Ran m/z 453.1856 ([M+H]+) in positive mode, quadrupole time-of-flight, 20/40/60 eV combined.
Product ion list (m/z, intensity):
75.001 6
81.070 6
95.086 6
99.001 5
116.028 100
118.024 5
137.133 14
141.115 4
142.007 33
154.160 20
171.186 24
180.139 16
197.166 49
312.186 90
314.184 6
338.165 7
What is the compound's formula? C18H28N8O2S2
Annotation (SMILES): Cc1nnc(NC(=O)NCC2(C)CC(NC(=O)Nc3nnc(C)s3)CC(C)(C)C2)s1
